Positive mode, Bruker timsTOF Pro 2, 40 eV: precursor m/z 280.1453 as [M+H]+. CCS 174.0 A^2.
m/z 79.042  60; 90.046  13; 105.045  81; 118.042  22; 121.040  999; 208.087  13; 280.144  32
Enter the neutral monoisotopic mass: 279.1372
Give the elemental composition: C17H17N3O
To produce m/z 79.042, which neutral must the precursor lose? C12H13N2O
Compound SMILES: CC(C)Cc1ccccc1-c1nc(-c2ccncc2)no1
Substance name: 4-{5-[2-(2-methylpropyl)phenyl]-1,2,4-oxadiazol-3-yl}pyridine
